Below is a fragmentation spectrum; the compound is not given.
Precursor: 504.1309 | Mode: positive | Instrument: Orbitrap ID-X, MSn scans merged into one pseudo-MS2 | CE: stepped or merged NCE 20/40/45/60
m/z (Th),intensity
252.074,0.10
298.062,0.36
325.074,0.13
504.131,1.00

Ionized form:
[M+Na]+
Molecule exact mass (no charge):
481.1420
Elemental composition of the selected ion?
C23H23N5NaO5S+
Top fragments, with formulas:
298.062 C13H13N3NaO2S+, 252.074 C12H11N3NaO2+
Give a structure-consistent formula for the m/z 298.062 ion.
C13H13N3NaO2S+
Lost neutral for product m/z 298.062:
C10H10N2O3
Give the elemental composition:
C23H23N5O5S
Total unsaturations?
15
Contained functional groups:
amide; methoxy; thioether; benzene ring; pyrazole
In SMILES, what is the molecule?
COc1ccc(-c2nnc(SCC(=O)Nc3c(C)n(C)n(-c4ccccc4)c3=O)o2)cc1OC
